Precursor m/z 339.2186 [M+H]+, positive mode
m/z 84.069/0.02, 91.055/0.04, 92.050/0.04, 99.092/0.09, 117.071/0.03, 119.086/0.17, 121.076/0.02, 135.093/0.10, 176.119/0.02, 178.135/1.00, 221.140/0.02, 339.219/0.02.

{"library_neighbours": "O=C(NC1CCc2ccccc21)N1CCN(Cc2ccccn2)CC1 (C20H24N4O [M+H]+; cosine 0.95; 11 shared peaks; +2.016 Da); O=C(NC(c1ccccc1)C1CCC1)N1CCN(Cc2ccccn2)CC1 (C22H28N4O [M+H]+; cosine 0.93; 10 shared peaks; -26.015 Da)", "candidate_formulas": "C20H26N4O (+2.0 ppm), C19H30O5 (+5.9 ppm), C20H31FOS (+9.9 ppm); 25 CHNOPSFCl formulas within 10 ppm", "formula": "C20H26N4O", "fragments": "178.135 C10H16N3+, 135.093 C8H11N2+, 119.086 C9H11+, 99.092 C5H11N2+, 92.050 C6H6N+", "diagnostic_ions": "91.055 = benzyl/tropylium", "smiles": "Cc1ccc(C(C)NC(=O)N2CCN(Cc3ccccn3)CC2)cc1", "instrument": "Bruker timsTOF Pro 2", "collision_energy": "stepped 20/40/60 eV", "ccs": "171.1"}
